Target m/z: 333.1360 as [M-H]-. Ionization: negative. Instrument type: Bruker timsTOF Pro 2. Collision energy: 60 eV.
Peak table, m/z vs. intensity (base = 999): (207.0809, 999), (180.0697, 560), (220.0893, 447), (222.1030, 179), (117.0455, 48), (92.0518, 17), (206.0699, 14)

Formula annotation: C19H18N4O2. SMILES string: c1ccc2c(c1)nc(-c1cccc(NC(=O)C3CCC(=O)N3)c1)n2C.
